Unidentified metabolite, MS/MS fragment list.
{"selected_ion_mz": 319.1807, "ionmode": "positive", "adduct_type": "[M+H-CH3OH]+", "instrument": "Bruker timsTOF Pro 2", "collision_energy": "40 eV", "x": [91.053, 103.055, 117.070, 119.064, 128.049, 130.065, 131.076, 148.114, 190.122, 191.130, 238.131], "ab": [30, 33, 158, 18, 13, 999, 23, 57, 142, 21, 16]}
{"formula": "C22H26N2O2", "smiles": "COCC(Cc1ccccc1)N(C)C(=O)CCc1c[nH]c2ccccc12"}
